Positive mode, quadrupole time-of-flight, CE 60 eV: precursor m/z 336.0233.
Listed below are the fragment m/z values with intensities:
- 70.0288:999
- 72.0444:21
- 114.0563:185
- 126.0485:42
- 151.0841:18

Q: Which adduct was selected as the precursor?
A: [M+H]+
Q: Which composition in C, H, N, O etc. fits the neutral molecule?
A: C15H14BrNO3
Q: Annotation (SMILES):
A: C(=O)(Oc1ccc2cc(Br)ccc2c1)N1CCOCC1
